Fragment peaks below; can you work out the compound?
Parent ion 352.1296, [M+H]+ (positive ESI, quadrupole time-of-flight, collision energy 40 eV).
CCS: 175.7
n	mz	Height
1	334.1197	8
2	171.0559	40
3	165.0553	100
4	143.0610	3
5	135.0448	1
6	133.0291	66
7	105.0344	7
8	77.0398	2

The [M+H]+ assignment implies a neutral mass of 352.1296 - 1.0073 = 351.1223 Da.
Candidates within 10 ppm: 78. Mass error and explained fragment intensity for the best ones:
C12H17N9O2S -0.8 ppm, 100%
C19H17N3O4 +1.2 ppm, 100%
C16H18FN3O5 -2.1 ppm, 100%
Tie-break: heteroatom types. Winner C19H17N3O4 (+1.2 ppm, RDBE 13); runner-up C12H17N9O2S needs more element kinds.
Formulas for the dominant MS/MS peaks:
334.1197 C19H16N3O3+, loss of water (H2O)
171.0559 C10H7N2O+, loss of C9H11NO3
165.0553 C9H9O3+, loss of C10H9N3O
133.0291 C8H5O2+, loss of C11H13N3O2
105.0344 C7H5O+, loss of C12H13N3O3; benzoyl
Cleaved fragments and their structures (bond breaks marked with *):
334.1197 *C(=O)c1cc(CNC(=O)c2ccc(-n3cccn3)cc2)ccc1OC
171.0559 *C(=O)c1ccc(-n2cccn2)cc1
165.0553 *Cc1ccc(OC)c(C(=O)O)c1
Verdict: COc1ccc(CNC(=O)c2ccc(-n3cccn3)cc2)cc1C(=O)O (formula C19H17N3O4).
